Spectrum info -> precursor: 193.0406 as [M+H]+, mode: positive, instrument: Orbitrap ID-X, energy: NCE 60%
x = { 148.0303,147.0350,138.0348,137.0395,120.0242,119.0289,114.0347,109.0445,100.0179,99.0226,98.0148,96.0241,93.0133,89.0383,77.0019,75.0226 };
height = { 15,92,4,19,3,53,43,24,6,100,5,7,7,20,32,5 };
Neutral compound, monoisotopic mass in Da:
192.0335
Formulas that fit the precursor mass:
C9H5FN2O2 (-0.9 ppm), C4H6ClFN6 (+3.5 ppm), C10H9O2P (-3.6 ppm), C11H9ClO (-4.5 ppm)
Top-ranked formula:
C9H5FN2O2
Which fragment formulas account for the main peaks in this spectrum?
147.0350 C8H4FN2+; 109.0445 C7H6F+
Diagnostic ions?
109.0445 = fluorobenzyl
Tentative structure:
O=C(O)c1cc2ccc(F)cc2nn1
What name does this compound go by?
7-fluorocinnoline-3-carboxylic acid
